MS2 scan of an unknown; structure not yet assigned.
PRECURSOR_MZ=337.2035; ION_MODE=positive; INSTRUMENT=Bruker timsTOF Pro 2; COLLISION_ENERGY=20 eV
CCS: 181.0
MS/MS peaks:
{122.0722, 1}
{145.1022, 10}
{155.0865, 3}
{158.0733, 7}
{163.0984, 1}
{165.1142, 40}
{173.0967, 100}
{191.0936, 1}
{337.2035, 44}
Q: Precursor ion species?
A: [M+H]+
Q: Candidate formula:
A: C20H24N4O
Q: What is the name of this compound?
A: 2-{4-[2-(3,4-dimethylphenyl)cyclopropanecarbonyl]piperazin-1-yl}pyrazine
Q: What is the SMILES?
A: Cc1ccc(C2CC2C(=O)N2CCN(c3cnccn3)CC2)cc1C
